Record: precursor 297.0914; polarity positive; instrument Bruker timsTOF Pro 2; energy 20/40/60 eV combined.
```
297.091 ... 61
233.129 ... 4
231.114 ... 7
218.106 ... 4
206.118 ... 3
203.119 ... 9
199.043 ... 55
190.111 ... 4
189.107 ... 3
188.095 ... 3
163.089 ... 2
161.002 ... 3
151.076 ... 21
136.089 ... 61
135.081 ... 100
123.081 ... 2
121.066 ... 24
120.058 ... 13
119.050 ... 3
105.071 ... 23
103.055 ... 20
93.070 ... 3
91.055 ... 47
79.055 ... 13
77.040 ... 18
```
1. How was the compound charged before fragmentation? [M+H]+
2. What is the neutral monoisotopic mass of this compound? 296.0831
3. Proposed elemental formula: C13H16N2O4S
4. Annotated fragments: 199.043 C9H11O3S+; 136.089 C9H12O+; 135.081 C9H11O+
5. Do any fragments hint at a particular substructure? 77.040 = phenyl
6. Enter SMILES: COc1cc(C)c(S(=O)(=O)Nc2nocc2C)cc1C
7. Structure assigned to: 4-methoxy-2,5-dimethyl-N-(4-methyl-1,2-oxazol-3-yl)benzene-1-sulfonamide
